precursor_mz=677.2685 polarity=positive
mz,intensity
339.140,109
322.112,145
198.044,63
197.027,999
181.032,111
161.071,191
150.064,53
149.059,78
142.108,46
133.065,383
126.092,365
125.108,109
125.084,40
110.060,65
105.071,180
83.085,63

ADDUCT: [2M+H]+
FORMULA: C16H22N2O4S
PRECURSOR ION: C32H45N4O8S2+
FRAGMENTS: 197.027 C9H9O3S+; 133.065 C9H9O+; 126.092 C7H12NO+
SMILES: CC1(C)NC(=O)CCC1NS(=O)(=O)c1ccc2c(c1)CCCO2
INSTRUMENT: Bruker timsTOF Pro 2
COLLISION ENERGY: 60 eV
CCS: 251.1
